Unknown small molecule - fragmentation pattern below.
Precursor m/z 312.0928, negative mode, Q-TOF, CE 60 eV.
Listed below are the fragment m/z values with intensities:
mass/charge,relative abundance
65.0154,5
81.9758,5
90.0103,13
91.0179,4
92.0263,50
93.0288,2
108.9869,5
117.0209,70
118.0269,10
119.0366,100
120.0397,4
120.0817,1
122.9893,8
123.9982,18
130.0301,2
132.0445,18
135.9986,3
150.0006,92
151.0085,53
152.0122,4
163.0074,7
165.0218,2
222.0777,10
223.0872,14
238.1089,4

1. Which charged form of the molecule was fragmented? [M-H]-
2. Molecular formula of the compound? C15H15N5OS
3. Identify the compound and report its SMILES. CCc1cccc(NC(=O)CSc2ncnc3nc[nH]c23)c1
4. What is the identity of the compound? N-(3-ethylphenyl)-2-(7H-purin-6-ylsulfanyl)acetamide
